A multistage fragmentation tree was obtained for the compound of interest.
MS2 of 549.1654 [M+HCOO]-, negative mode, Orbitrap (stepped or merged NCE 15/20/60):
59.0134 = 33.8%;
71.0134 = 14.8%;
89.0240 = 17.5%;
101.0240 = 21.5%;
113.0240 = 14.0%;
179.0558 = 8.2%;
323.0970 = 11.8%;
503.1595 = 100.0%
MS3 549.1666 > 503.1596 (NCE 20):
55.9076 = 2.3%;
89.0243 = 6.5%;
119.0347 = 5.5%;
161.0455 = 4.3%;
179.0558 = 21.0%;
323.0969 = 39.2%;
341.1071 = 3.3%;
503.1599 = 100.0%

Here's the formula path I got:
C19H33O18- -(CH2O2)-> C18H31O16-
Formula	C18H32O16
Class	Organic oxygen compounds > Organooxygen compounds > Carbohydrates and carbohydrate conjugates
Smiles	OCC1OC(OC2C(O)C(CO)OC2(CO)OC2OC(CO)C(O)C(O)C2O)C(O)C(O)C1O
Name	Melezitose
